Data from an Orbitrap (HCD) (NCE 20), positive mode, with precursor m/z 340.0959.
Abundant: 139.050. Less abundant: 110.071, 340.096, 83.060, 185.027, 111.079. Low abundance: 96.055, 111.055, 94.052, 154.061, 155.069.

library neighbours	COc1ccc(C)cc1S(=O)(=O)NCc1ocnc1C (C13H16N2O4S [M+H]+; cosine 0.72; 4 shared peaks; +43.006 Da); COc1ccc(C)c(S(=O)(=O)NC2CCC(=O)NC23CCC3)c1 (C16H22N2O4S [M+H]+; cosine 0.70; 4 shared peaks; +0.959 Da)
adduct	[M+H]+
formula	C14H17N3O5S
smiles	CCOc1ccc(S(=O)(=O)NC(C(=O)O)c2cnn(C)c2)cc1
